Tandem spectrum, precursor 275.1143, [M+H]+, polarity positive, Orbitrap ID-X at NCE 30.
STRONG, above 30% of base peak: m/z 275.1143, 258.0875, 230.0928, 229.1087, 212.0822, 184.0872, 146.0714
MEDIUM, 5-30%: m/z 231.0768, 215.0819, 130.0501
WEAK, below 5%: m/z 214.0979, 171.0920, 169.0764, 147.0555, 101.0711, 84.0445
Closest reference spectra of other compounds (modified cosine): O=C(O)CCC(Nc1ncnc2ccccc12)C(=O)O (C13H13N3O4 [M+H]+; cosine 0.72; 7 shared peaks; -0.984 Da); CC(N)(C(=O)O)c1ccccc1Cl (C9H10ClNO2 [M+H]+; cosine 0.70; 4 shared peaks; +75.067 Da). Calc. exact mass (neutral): 274.1066. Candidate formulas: C6H20ClN6O2P (-1.3 ppm), C13H14N4O3 (+1.6 ppm), C10H15FN4O4 (-2.6 ppm); 14 CHNOPSFCl formulas within 5 ppm. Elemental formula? C13H14N4O3. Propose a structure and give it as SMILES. NC(=O)CCC(Nc1ncnc2ccccc12)C(=O)O.
